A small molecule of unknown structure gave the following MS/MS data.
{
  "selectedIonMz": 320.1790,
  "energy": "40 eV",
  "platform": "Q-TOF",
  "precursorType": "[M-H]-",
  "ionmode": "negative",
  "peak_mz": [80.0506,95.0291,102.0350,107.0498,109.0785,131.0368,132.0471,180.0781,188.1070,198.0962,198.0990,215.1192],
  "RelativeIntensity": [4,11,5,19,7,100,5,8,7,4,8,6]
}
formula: C17H24FN3O2
groups: amide; urea; benzene ring; piperidine; aryl fluoride
smiles: CC(C)NC(=O)N1CCCC(C(=O)NCc2ccccc2F)C1
